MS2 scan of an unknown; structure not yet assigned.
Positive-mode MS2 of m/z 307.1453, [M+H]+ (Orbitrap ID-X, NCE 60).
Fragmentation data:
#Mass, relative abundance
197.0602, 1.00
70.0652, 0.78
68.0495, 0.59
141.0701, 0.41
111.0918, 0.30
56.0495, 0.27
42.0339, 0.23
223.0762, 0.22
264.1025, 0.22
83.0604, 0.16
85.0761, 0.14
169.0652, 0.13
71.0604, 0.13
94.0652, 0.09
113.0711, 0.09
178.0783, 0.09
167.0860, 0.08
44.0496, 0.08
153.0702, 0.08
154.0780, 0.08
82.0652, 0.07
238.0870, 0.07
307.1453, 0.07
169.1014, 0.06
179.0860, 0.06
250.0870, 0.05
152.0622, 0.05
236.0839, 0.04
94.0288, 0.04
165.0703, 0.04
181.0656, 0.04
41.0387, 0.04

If [M+H]+ is correct, the neutral compound is 307.1453 - 1.0073 = 306.1380 Da.
Even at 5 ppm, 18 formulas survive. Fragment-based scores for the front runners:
C12H18N8S +1.7 ppm, 89%
C11H20ClFN6O +3.0 ppm, 89%
C10H20FN6O2P +3.5 ppm, 100%
C19H18N2O2 +3.9 ppm, 100%
Rather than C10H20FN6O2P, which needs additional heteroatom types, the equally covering C19H18N2O2 is selected (+3.9 ppm, RDBE 12).
Peak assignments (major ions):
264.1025 C17H14NO2+, loss of C2H5N
223.0762 C15H11O2+, loss of C4H8N2
197.0602 C13H9O2+, loss of C6H10N2
85.0761 C4H9N2+, loss of C15H10O2
83.0604 C4H7N2+, loss of C15H12O2
70.0652 C4H8N+, loss of C15H11NO2
68.0495 C4H6N+, loss of C15H13NO2
56.0495 C3H6N+, loss of C16H13NO2
42.0339 C2H4N+, loss of C17H15NO2
Fragment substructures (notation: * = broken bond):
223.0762 *c1cc(=O)c2cccc(-c3ccccc3)c2o1
85.0761 *N1CCNCC1
83.0604 *N1CCNCC1
70.0652 *CCNCC*
Confirmed: O=c1cc(N2CCNCC2)oc2c(-c3ccccc3)cccc12 (C19H18N2O2).
Compound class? Diazinanes / Piperazines
